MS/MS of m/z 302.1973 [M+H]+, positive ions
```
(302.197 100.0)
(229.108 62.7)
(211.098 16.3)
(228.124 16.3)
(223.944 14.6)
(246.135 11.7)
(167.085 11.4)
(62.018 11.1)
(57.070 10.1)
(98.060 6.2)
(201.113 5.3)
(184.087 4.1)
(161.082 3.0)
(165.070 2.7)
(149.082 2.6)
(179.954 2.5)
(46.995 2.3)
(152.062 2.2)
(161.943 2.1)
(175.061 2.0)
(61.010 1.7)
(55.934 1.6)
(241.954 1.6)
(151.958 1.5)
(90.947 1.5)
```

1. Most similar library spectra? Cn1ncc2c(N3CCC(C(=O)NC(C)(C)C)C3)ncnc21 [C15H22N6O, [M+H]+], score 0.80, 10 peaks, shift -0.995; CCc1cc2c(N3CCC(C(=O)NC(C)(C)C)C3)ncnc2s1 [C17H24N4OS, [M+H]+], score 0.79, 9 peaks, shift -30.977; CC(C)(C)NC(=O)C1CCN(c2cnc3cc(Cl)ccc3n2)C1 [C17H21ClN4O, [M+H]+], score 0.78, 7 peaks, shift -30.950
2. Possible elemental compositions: C16H23N5O (-0.8 ppm), C11H23F4N5 (+3.5 ppm), C15H27NO5 (+3.7 ppm); 6 CHNOPSFCl formulas within 5 ppm
3. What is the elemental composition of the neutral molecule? C16H23N5O
4. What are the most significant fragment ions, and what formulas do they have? 246.135 C12H16N5O+; 229.108 C12H13N4O+; 228.124 C12H14N5+; 211.098 C12H11N4+; 201.113 C11H13N4+; 184.087 C11H10N3+; 98.060 C5H8NO+; 57.070 C4H9+
5. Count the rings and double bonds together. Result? 8
6. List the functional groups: amide, pyridine, pyrrolidine, imidazole
7. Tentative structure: CC(C)(C)NC(=O)C1CCN(c2nc3cccnc3n2C)C1
8. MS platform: Orbitrap ID-X
9. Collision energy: stepped or merged NCE 20/45/60
